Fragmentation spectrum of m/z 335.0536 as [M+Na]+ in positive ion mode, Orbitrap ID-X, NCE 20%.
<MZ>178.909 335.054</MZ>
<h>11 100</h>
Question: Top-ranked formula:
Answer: C17H12O6
